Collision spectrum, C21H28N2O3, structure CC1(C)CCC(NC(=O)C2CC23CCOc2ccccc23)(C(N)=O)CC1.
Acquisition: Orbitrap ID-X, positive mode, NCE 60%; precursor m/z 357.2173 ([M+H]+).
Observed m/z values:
strong (>30%): 126.127 [C8H16N+] 187.075 [C12H11O2+]
medium (5-30%): 159.080 [C11H11O+] 131.085 [C10H11+] 141.070 [C11H9+] 144.057 [C10H8O+] 169.065 [C12H9O+] 115.054 [C9H7+]
weak (<5%): 91.054 [C7H7+] 55.018 [C3H3O+] 131.049 [C9H7O+] 109.101 [C8H13+]
